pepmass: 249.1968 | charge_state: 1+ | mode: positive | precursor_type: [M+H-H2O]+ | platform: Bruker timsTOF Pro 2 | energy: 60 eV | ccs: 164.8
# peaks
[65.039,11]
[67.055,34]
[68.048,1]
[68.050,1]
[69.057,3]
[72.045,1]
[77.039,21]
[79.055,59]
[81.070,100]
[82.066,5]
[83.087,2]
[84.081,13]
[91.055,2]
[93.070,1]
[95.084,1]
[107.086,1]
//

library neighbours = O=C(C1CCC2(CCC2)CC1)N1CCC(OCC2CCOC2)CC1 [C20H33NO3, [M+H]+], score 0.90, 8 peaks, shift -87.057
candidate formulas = C8H26N8S (-0.1 ppm), C12H27FN2O3 (-1.8 ppm), C15H26N2O2 (+2.5 ppm), C10H27ClN6 (+5.7 ppm), C8H23FN8O (+8.3 ppm)
formula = C15H26N2O2
precursor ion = C15H25N2O+
fragments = 84.081 C5H10N+; 81.070 C6H9+; 79.055 C6H7+; 77.039 C6H5+; 67.055 C5H7+
groups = alcohol; urea
smiles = O=C(NCC1(CO)CC1)NC1CC1C1CCCCC1
